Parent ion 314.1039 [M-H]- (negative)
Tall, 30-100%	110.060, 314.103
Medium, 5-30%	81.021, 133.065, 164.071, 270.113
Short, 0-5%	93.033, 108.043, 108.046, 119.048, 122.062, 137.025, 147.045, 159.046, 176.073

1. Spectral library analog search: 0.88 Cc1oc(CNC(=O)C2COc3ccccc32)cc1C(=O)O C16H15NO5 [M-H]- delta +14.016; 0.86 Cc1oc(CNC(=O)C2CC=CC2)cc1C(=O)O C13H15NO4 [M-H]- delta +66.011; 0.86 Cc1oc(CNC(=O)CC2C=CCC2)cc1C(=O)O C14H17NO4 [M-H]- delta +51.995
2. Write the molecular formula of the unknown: C17H17NO5
3. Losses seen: CO2 (carbon dioxide) to 270.113
4. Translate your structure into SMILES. Cc1oc(CNC(=O)C2COc3ccccc3C2)cc1C(=O)O
5. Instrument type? Bruker timsTOF Pro 2
6. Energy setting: 20/40/60 eV combined
